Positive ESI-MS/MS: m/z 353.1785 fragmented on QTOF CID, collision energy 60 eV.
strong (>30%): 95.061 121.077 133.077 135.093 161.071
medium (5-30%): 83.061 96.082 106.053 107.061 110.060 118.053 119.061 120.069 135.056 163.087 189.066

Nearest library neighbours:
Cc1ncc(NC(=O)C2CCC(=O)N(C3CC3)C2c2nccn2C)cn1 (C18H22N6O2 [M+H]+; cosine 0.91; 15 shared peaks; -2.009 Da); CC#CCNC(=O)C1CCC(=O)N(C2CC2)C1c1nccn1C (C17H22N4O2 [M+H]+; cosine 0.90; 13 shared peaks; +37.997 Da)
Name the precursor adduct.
[M+H]+
Neutral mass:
352.1711
Possible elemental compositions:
C17H22F2N4O2 (+0.4 ppm), C19H28O4S (+1.1 ppm), C10H22F2N10S (-1.5 ppm), C23H20N4 (+6.9 ppm); 51 CHNOPSFCl formulas within 10 ppm
Candidate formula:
C17H22F2N4O2
Annotated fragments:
189.066 C10H9N2O2+; 163.087 C9H11N2O+; 161.071 C9H9N2O+; 120.069 C7H8N2+; 83.061 C4H7N2+
Total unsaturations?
8
Structure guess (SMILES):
Cn1ccnc1C1C(C(=O)NC2CC(F)(F)C2)CCC(=O)N1C1CC1
